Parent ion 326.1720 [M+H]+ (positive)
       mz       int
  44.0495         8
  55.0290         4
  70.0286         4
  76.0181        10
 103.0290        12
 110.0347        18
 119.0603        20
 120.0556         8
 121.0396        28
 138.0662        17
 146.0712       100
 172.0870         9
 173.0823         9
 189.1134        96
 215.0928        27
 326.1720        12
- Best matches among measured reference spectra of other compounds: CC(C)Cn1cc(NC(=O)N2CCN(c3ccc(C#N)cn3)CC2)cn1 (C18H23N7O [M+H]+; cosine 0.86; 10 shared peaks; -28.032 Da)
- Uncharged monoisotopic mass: 325.1651
- Molecular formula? C16H19N7O
- Main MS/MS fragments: 215.0928 C11H11N4O+, 189.1134 C10H13N4+, 146.0712 C8H8N3+, 121.0396 C6H5N2O+, 119.0603 C7H7N2+
- Double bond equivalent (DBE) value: 11
- What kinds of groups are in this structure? nitrile; urea; pyridine; piperazine; pyrazole
- Structure, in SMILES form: O=C(Nc1cnn(CC)c1)N1CCN(c2ccc(C#N)cn2)CC1
- MS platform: Orbitrap ID-X, MSn scans merged into one pseudo-MS2
- Collision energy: merged NCE 15/20/30/40/60
